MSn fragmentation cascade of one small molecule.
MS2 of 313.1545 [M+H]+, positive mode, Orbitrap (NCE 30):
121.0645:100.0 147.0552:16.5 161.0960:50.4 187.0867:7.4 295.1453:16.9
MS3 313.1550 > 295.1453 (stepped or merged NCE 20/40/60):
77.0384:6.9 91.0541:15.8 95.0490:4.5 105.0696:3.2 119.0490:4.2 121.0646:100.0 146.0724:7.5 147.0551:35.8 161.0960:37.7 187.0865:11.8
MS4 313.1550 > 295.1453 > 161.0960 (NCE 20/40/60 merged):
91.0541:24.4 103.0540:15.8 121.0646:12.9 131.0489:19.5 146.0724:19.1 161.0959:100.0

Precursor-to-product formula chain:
C18H21N2O3+ -(H2O)-> C18H19N2O2+ -(C7H6N2O)-> C11H13O+
Formula	C18H20N2O3
Smiles	COc1ccc(CC(C)(O)CNc2nc3ccccc3o2)cc1
